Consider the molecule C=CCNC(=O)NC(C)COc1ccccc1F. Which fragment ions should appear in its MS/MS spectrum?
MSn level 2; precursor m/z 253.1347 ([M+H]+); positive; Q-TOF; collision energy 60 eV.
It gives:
Major (above 30% of base peak): 75.0231	77.0387	83.0292	95.0294	125.0398 | Moderate (5-30%): 74.0153	97.0451	103.0550	105.0328	111.0245
CCS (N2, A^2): 155.2
